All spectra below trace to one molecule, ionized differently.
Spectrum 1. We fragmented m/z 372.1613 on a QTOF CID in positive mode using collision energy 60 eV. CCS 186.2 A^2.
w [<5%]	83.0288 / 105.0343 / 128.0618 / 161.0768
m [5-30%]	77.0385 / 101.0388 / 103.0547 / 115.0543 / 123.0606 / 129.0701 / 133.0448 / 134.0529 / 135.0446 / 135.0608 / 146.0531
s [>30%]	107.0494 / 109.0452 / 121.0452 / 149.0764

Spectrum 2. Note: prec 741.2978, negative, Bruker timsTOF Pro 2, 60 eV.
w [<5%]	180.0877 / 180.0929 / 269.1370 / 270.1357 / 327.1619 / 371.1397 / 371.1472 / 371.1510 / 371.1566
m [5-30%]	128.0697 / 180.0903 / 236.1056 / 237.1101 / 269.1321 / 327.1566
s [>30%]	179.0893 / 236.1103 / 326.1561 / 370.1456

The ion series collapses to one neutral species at 371.1540 from 372.1613 as [M+H]+; 371.1525 from 741.2978 as [2M-H]-.
Which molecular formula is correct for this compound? C21H22FNO4. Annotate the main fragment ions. from the [2M-H]- precursor, 370.1456 C21H21FNO4-, 326.1561 C20H21FNO2-. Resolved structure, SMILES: CN(Cc1ccc(C(=O)O)cc1)C(=O)C1(c2ccc(F)cc2)CCOCC1. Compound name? 4-({1-[4-(4-fluorophenyl)oxan-4-yl]-N-methylformamido}methyl)benzoic acid.
